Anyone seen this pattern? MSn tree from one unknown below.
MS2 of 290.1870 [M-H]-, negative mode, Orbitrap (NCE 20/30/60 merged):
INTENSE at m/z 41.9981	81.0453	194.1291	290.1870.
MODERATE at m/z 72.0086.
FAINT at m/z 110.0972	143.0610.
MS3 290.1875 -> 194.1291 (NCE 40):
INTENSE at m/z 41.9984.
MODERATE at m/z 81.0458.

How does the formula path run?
C16H24N3O2- -(C6H8O)-> C10H16N3O-
Q: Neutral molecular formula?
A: C16H25N3O2
Q: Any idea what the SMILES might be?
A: CCC(CC)n1nc(C)cc1C(=O)NC1C=CC(CO)C1
